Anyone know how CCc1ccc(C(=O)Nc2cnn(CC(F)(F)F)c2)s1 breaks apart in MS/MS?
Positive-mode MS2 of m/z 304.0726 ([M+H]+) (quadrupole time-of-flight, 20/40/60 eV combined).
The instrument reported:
n,m/z (Th),rel_int
1,77.039,5
2,96.003,13
3,123.998,13
4,139.021,100
5,141.018,7
6,304.073,56
